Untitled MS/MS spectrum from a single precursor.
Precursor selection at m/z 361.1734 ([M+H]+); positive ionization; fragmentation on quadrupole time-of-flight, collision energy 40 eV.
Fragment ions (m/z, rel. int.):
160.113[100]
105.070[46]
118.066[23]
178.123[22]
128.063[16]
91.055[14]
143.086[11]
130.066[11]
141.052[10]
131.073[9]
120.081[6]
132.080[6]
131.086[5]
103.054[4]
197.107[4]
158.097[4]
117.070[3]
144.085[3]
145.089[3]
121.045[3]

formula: C20H22F2N2O2
smiles: CC1CN(C(=O)NCCc2c(F)cccc2F)CC(c2ccccc2)O1
